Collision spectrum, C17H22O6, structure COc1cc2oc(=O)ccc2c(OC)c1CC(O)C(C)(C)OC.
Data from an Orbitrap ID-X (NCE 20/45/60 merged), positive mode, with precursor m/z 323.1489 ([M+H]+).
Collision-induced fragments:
intense, >30%: 323.1487 [C17H23O6+]
moderate, 5-30%: 175.0387 [C10H7O3+], 191.0698 [C11H11O3+], 205.0493 [C11H9O4+], 219.0649 [C12H11O4+], 220.0728 [C12H12O4+], 235.0599 [C12H11O5+], 259.0961 [C15H15O4+], 291.1224 [C16H19O5+]
faint, <5%: 73.0645 [C4H9O+], 161.0594 [C10H9O2+], 177.0543 [C10H9O3+], 189.0543 [C11H9O3+], 206.0571 [C11H10O4+], 207.0650 [C11H11O4+], 229.0494 [C13H9O4+]
